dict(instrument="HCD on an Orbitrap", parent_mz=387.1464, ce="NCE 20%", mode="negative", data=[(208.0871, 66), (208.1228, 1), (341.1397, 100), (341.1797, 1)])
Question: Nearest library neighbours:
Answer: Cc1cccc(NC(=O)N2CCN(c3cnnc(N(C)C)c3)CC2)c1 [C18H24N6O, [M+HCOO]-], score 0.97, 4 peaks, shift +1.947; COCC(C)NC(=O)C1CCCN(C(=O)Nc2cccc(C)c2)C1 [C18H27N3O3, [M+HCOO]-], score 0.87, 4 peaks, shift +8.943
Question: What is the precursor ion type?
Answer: [M+HCOO]-
Question: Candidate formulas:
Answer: C21H18N4O (+0.4 ppm), C18H27FOS2 (-1.6 ppm), C21H26S2 (+1.8 ppm), C12H27ClN4O3S (-3.0 ppm), C12H24ClFN4O4 (+3.5 ppm); 31 CHNOPSFCl formulas within 5 ppm
Question: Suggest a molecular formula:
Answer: C21H18N4O
Question: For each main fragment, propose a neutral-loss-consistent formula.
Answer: 341.1397 C21H17N4O-; 208.0871 C13H10N3-
Question: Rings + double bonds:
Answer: 15
Question: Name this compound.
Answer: 1-BENZYL-3-{2-PHENYLIMIDAZO[1,2-A]PYRIDIN-3-YL}UREA
Question: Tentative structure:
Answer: O=C(NCc1ccccc1)Nc1c(-c2ccccc2)nc2ccccn12
